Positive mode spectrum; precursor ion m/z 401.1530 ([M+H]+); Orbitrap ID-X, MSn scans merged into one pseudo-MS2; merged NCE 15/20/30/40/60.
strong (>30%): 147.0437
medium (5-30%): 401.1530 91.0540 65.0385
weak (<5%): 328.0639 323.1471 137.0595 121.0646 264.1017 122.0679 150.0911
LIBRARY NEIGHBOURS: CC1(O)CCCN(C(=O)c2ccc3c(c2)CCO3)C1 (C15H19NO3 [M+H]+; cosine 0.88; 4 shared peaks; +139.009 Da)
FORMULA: C21H24N2O4S
PRECURSOR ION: C21H25N2O4S+
DIAGNOSTIC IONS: 91.0540 = benzyl/tropylium
SMILES: C(C)N(CC)S(=O)(=O)c1ccc2c(c1)CCN2C(=O)c1ccc2c(c1)CCO2
